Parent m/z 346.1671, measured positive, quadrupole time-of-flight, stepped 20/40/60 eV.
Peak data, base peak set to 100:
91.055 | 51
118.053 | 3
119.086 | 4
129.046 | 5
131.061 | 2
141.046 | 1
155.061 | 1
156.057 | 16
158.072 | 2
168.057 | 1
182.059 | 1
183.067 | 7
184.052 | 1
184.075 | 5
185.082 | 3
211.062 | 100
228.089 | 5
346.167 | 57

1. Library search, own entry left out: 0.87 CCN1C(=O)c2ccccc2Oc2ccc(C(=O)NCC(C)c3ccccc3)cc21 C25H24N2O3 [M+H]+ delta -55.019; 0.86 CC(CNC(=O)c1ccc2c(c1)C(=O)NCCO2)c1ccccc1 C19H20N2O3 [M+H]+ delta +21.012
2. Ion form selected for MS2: [M+H]+
3. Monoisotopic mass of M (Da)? 345.1590
4. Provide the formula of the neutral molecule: C20H19N5O
5. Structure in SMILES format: CC(CNC(=O)c1ccc(-n2ncc(C#N)c2N)cc1)c1ccccc1
6. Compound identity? 4-(5-amino-4-cyano-1H-pyrazol-1-yl)-N-(2-phenylpropyl)benzamide
